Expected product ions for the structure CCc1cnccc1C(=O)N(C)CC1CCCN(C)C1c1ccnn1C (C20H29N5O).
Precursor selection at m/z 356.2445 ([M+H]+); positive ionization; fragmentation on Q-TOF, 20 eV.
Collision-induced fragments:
#M/Z, Int. (%)
110.0971, 14
134.0607, 8
177.1028, 3
192.1502, 36
260.1760, 4
274.1916, 4
325.2026, 42
356.2445, 100
Collision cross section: 189.8
